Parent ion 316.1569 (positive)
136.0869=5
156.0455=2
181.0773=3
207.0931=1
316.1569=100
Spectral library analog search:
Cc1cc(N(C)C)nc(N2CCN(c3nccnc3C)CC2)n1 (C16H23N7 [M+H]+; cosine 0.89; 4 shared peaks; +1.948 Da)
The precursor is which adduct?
[M+H]+
Formula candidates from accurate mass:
C10H26ClN5O2S (+0.2 ppm), C16H18FN5O (+0.3 ppm), C9H26N5O3PS (+0.7 ppm), C13H27F2NOS2 (-1.9 ppm); 16 CHNOPSFCl formulas within 5 ppm
State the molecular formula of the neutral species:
C16H18FN5O
Proposed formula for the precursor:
C16H19FN5O+
Tentative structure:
c1nc(C(=O)N2CCN(c3ncncc3C)CC2)c(F)cc1C
Which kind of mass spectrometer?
Orbitrap ID-X
CE:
NCE 20
